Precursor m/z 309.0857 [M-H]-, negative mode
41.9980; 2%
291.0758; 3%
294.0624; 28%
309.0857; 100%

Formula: C15H13F3N2O2
Diagnostic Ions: 41.9980 = cyanate
Groups: amide, methoxy, aniline nitrogen, benzene ring, trifluoromethyl
Smiles: COc1ccc(Nc2cccc(C(F)(F)F)c2)c(C(N)=O)c1
Instrument: Orbitrap ID-X
Collision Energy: 20% (normalized)
